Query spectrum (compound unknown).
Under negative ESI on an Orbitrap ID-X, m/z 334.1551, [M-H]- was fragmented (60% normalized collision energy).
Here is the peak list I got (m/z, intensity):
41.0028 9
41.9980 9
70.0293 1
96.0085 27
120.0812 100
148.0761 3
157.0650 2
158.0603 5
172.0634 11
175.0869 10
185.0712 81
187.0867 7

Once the [M-H]- adduct is accounted for, M = 334.1551 + 1.0073 = 335.1624 Da.
5 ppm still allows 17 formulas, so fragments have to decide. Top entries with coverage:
C13H18FN9O +1.6 ppm, 90%
C10H19F2N9O2 -1.8 ppm, 98%
C20H21N3O2 -3.0 ppm, 100%
Equal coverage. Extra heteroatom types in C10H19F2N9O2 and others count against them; C20H21N3O2 stands (-3.0 ppm, RDBE 12).
Product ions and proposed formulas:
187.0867 C11H11N2O-, loss of C9H9NO
185.0712 C11H9N2O-, loss of C9H11NO
175.0869 C10H11N2O-, loss of C10H9NO
172.0634 C10H8N2O-, loss of C10H12NO
120.0812 C8H10N-, loss of C12H10N2O2
41.9980 CNO-, loss of C19H20N2O; cyanate
41.0028 C2HO-, loss of C18H19N3O
Taken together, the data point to N-(3,4-DIMETHYLPHENYL)-2-[3-(4-METHYLPHENYL)-5-OXO-2,5-DIHYDRO-1H-PYRAZOL-1-YL]ACETAMIDE (C20H21N3O2; O=c1cc(-c2ccc(C)cc2)[nH]n1CC(=O)Nc1ccc(C)c(C)c1).
